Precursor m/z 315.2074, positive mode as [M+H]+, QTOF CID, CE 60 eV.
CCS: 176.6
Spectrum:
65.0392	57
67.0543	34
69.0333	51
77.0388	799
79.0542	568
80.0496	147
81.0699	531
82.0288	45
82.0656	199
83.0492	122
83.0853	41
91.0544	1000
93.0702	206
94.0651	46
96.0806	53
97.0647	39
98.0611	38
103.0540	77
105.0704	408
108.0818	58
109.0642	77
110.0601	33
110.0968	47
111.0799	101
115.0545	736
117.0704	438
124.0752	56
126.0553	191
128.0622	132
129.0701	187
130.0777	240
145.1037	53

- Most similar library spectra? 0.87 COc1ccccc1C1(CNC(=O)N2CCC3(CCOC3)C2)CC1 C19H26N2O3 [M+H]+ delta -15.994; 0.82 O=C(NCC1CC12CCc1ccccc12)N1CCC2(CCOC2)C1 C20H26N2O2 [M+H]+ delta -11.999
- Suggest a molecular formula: C19H26N2O2
- formula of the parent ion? C19H27N2O2+
- Main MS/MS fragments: 115.0545 C9H7+; 91.0544 C7H7+; 81.0699 C6H9+; 79.0542 C6H7+; 77.0388 C6H5+
- The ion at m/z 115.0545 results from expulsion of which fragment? C10H20N2O2
- Give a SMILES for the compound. C1(CNC(=O)N2CCC3(CCOC3)C2)(c2ccccc2C)CC1
